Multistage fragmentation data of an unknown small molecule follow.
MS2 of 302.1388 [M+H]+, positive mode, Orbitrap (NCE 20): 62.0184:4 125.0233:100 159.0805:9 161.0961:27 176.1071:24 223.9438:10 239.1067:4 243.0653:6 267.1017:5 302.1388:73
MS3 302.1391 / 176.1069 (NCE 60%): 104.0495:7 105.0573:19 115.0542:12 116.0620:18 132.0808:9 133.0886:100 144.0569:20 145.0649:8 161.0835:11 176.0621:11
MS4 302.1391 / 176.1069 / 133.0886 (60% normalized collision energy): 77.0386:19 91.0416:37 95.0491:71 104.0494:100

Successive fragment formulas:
C17H20NO4+, minus C6H6O3 gives C11H14NO+, minus C2H3O gives C9H11N+
{"formula": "C17H19NO4", "smiles": "COc1cccc(C2CCCN2Cc2cc(C(=O)O)co2)c1"}
